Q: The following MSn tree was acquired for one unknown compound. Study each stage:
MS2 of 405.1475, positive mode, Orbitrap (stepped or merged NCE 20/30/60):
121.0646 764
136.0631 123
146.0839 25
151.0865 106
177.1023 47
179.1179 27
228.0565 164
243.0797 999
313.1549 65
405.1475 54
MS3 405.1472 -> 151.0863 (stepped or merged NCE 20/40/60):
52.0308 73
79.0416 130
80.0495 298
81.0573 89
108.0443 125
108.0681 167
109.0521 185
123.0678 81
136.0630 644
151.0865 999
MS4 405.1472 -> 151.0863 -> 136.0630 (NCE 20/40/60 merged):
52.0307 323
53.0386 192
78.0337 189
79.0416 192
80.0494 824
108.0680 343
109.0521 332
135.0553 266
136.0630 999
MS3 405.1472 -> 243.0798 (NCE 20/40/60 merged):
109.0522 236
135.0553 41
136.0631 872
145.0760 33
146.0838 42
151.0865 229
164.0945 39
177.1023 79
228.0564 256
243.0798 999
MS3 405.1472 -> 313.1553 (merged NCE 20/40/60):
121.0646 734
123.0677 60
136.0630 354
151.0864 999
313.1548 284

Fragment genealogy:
C20H25N2O5S+ -(C12H14O4S)-> C8H11N2O+ -(CH3)-> C7H8N2O+
C20H25N2O5S+ -(C10H10O2)-> C10H15N2O3S+
C20H25N2O5S+ -(C2H4O2S)-> C18H21N2O3+
adduct: [M+H]+
formula: C20H24N2O5S
smiles: COc1ccc(CCC(=O)Nc2cc(N3CCCS3(=O)=O)ccc2OC)cc1
